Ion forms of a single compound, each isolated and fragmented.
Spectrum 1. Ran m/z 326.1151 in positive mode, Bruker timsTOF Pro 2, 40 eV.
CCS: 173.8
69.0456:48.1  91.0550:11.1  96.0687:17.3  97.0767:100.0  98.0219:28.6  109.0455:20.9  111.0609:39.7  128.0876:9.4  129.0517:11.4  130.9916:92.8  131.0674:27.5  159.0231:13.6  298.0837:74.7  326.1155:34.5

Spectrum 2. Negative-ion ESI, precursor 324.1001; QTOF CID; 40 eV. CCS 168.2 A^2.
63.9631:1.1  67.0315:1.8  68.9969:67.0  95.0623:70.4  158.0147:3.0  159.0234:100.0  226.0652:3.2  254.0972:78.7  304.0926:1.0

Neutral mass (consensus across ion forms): 325.1078 from 326.1151 as [M+H]+; 325.1074 from 324.1001 as [M-H]-
Q: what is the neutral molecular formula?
C12H18F3N3O2S
What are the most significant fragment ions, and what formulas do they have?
from the [M-H]- precursor, 254.0972 C11H16N3O2S-; 226.0652 C9H12N3O2S-; 159.0234 C5H7N2O2S-; 68.9969 CF3-
Assigned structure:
CCn1cc(S(=O)(=O)NC(C2CCCC2)C(F)(F)F)cn1
